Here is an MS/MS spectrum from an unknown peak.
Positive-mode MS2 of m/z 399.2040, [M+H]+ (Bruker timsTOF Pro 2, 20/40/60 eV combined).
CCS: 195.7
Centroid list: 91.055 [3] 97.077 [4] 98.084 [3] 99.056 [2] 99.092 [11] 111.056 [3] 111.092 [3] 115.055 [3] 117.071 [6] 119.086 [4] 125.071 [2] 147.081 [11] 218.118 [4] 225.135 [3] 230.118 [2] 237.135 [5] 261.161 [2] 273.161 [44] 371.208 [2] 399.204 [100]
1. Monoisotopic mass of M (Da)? 398.1954
2. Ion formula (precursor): C21H27N4O4+
3. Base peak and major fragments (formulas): 273.161 C16H21N2O2+; 237.135 C11H17N4O2+; 147.081 C10H11O+; 117.071 C9H9+; 99.092 C5H11N2+
4. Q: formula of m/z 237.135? C11H17N4O2+
5. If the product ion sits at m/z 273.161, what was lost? C5H6N2O2
6. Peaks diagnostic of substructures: 91.055 = benzyl/tropylium
7. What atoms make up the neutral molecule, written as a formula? C21H26N4O4
8. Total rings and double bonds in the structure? 11
9. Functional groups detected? amide, tertiary amine, benzene ring, piperazine
10. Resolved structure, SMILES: Cc1cc(NC(=O)CN2CCN(C(=O)COc3ccc4c(c3)CCC4)CC2)no1
